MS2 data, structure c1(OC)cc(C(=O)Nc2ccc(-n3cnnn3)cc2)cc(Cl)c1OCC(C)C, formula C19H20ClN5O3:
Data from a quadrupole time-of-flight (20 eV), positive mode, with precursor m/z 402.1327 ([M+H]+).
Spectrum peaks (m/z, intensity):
132.056:11 134.072:24 143.998:2 159.021:11[C7H8ClO2+] 160.051:29 185.001:75[C8H6ClO3+] 241.064:8[C12H14ClO3+] 318.064:100 346.070:39[C15H13ClN5O3+] 374.127:15 402.133:24[C19H21ClN5O3+]
CCS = 217.0
